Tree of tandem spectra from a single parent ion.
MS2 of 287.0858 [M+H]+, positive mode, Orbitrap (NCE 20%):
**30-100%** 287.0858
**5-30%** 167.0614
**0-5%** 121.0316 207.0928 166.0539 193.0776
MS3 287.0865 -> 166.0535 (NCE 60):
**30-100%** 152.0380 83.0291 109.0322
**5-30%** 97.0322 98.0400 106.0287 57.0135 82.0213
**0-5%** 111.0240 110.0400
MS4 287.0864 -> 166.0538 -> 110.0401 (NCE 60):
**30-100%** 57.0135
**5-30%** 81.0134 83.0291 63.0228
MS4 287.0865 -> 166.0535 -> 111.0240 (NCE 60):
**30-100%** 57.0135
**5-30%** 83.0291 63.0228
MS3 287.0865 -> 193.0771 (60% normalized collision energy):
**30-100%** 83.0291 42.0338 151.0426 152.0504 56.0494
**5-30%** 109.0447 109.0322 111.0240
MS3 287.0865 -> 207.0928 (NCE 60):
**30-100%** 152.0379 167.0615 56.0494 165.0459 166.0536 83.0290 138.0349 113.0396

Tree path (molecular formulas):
C12H16FN2O3S+ -(C2H6O2S)-> C10H10FN2O+
C12H16FN2O3S+ -(CH4O2S)-> C11H12FN2O+
Question: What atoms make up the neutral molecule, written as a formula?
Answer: C12H15FN2O3S
Question: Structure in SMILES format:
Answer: CC(CS(C)(=O)=O)N(C)c1nc2c(F)cccc2o1
